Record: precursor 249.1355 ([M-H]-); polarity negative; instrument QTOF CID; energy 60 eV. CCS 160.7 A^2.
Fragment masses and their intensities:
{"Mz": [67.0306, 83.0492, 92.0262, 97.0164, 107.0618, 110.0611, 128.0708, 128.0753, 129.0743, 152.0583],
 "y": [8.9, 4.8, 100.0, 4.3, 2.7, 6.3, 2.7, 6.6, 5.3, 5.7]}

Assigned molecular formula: C12H18N4O2. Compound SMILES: C(=O)(NC1(C(=O)NCC)CCCC1)c1cc[nH]n1.
